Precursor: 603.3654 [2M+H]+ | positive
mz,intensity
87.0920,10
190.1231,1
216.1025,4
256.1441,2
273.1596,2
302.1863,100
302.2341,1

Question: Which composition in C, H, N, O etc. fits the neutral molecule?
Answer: C17H23N3O2
Question: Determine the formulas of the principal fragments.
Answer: 302.1863 C17H24N3O2+; 216.1025 C13H14NO2+; 87.0920 C4H11N2+
Question: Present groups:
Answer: amide; lactam; primary amine; benzene ring; pyrrolidine
Question: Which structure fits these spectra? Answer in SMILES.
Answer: C1(C(=O)N2CCC(N)C2)CCN(c2ccc(C)c(C)c2)C1=O
Question: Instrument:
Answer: Bruker timsTOF Pro 2
Question: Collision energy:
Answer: 40 eV
Question: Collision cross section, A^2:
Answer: 245.3
